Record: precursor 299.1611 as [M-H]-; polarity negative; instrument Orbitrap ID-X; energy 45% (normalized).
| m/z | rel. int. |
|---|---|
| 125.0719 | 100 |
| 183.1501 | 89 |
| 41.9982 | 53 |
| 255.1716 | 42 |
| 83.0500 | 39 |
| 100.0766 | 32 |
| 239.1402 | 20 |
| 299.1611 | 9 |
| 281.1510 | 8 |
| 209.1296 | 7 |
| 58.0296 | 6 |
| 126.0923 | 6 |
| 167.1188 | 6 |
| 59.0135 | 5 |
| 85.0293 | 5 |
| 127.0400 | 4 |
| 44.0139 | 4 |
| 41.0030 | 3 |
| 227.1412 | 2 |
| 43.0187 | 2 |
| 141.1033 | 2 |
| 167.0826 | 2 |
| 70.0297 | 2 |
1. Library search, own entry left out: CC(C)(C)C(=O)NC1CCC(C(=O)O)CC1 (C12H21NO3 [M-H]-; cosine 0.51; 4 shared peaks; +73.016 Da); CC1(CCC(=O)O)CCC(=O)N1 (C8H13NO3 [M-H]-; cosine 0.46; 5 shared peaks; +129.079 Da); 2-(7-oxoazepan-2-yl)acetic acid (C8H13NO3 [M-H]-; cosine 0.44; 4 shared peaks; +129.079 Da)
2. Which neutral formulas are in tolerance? C14H24N2O5 (-0.5 ppm), C10H20F4N6 (-0.6 ppm), C9H25ClN6O3 (+2.4 ppm), C15H20N6O (-4.9 ppm); 11 CHNOPSFCl formulas within 5 ppm
3. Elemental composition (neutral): C14H24N2O5
4. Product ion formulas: 183.1501 C10H19N2O-, 125.0719 C6H9N2O-, 41.9982 CNO-
5. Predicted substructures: carboxylic acid, amide, carbamate, piperidine
6. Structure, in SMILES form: CCOC(=O)N1CCC(NC(=O)CC(C)CC(=O)O)CC1
